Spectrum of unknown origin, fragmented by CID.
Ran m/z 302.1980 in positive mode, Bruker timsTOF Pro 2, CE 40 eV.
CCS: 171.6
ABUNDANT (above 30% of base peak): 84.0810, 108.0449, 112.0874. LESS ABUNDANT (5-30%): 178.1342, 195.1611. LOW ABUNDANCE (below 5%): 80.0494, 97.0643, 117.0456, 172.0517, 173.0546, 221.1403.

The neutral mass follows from [M+H]+ as 302.1980 - 1.0073 = 301.1907 Da.
10 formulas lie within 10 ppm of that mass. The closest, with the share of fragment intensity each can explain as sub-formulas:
C16H23N5O +1.5 ppm, 99%
C13H24FN5O2 -2.3 ppm, 99%
C14H28N3O2P -4.0 ppm, 99%
Coverage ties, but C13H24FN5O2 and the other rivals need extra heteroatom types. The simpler C16H23N5O is right (+1.5 ppm; RDBE 8).
Identify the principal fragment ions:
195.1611 C10H19N4+, loss of C6H5NO
178.1342 C10H16N3+, loss of C6H8N2O
112.0874 C5H10N3+, loss of C11H14N2O
108.0449 C6H6NO+, loss of C10H18N4
84.0810 C5H10N+, loss of C11H14N4O; tetrahydropyridinium (piperidine type)
80.0494 C5H6N+, loss of C11H18N4O
Annotated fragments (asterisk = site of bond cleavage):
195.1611 *N1CCCCC1c1n[nH]c(C(C)C)n1
178.1342 *CCCCC(*)c1n[nH]c(C(C)C)n1
112.0874 *c1n[nH]c(C(C)C)n1
108.0449 *C(=O)c1cc[nH]c1C
Compound: Cc1[nH]ccc1C(=O)N1CCCCC1c1n[nH]c(C(C)C)n1; Formula: C16H23N5O
